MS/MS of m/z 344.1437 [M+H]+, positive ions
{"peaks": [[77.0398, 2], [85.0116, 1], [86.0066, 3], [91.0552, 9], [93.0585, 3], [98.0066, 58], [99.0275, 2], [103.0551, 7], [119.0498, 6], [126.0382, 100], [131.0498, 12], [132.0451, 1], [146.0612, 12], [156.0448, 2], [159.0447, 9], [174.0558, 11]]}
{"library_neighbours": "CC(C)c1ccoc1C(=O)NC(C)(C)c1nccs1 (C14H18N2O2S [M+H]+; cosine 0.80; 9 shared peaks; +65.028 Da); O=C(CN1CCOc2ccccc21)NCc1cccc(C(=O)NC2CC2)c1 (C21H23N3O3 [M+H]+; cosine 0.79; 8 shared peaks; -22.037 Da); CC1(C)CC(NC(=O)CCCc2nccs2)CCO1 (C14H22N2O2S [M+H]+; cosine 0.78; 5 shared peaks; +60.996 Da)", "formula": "C18H21N3O2S", "fragments": "174.0558 C10H8NO2+, 146.0612 C9H8NO+, 131.0498 C9H7O+, 126.0382 C6H8NS+, 98.0066 C4H4NS+", "smiles": "CCC(NC(=O)c1oc2ccccc2c1CN(C)C)c1nccs1", "name": "3-[(dimethylamino)methyl]-N-[1-(1,3-thiazol-2-yl)propyl]-1-benzofuran-2-carboxamide", "instrument": "Bruker timsTOF Pro 2", "collision_energy": "60 eV"}
